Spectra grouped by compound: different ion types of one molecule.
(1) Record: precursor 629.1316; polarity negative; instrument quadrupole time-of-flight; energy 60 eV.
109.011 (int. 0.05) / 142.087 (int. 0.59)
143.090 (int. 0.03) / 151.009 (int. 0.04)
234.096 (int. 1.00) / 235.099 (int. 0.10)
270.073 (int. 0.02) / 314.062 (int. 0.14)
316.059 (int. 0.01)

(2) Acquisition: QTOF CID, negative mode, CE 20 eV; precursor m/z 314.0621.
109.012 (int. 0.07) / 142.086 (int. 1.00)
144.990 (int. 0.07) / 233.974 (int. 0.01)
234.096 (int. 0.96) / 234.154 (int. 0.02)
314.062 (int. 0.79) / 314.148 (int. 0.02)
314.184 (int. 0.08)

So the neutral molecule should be 315.0694 from 629.1316 as [2M-H]-, 315.0694 from 314.0621 as [M-H]-.
Q: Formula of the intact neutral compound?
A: C14H18ClNO3S
Q: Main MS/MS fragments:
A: from the [M-H]- precursor, 234.096 C13H16NOS-; 144.990 C6H6ClS-; 142.086 C7H12NO2-; 109.012 C6H5S-
Q: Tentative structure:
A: CC1C(C(=O)O)CCCN1C(=O)CCc1cc(Cl)cs1
